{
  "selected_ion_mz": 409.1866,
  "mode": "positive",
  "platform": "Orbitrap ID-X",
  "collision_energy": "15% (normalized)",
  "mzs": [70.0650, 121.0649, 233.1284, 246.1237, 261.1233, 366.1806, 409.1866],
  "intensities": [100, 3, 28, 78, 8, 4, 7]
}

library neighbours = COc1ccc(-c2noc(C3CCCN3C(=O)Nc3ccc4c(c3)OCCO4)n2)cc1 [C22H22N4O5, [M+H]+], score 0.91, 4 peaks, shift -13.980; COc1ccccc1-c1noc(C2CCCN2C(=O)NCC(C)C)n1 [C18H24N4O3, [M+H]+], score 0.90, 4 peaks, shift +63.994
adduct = [M+H]+
candidate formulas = C16H31F3O6S (-0.1 ppm), C22H24N4O4 (-1.1 ppm), C19H30F2O5S (+2.7 ppm), C15H21F5N8 (-3.9 ppm); 62 CHNOPSFCl formulas within 5 ppm
formula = C22H24N4O4
fragments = 246.1237 C13H16N3O2+; 233.1284 C13H17N2O2+; 70.0650 C4H8N+
diagnostic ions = 70.0650 = pyrrolinium (proline/pyrrolidine immonium)
name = 2-[3-(4-METHOXYPHENYL)-1,2,4-OXADIAZOL-5-YL]-N-[(3-METHOXYPHENYL)METHYL]PYRROLIDINE-1-CARBOXAMIDE
smiles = COc1ccc(-c2noc(C3CCCN3C(=O)NCc3cccc(OC)c3)n2)cc1
